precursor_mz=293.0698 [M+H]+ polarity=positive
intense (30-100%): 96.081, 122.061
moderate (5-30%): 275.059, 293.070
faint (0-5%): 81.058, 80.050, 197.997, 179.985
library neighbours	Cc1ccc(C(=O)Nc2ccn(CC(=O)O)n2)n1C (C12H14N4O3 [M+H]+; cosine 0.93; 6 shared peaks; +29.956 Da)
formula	C14H13ClN2O3
fragments	275.059 C14H12ClN2O2+, 122.061 C7H8NO+, 96.081 C6H10N+, 81.058 C5H7N+
smiles	Cc1ccc(C(=O)Nc2ccc(Cl)c(C(=O)O)c2)n1C
instrument	Bruker timsTOF Pro 2
collision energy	20 eV
ccs	228.2
